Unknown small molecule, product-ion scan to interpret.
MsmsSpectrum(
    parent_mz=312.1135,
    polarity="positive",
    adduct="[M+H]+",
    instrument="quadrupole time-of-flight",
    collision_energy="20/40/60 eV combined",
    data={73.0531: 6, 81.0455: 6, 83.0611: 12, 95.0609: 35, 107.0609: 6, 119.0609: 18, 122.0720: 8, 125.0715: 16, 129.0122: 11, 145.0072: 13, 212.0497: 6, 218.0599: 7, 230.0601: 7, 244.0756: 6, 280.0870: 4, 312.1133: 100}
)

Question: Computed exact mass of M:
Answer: 311.1052
Question: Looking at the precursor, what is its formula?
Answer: C12H18N5O3S+
Question: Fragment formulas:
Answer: 125.0715 C6H9N2O+, 119.0609 C7H7N2+, 95.0609 C5H7N2+
Question: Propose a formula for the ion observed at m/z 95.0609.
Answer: C5H7N2+
Question: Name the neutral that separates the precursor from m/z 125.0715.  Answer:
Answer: C6H9N3O2S
Question: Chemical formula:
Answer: C12H17N5O3S
Question: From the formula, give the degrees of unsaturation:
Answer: 7
Question: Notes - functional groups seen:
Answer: methoxy; sulfonamide; pyrrolidine; imidazole
Question: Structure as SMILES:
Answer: c1cnc(C2CC(OC)CN2S(=O)(=O)c2cn(C)cn2)[nH]1
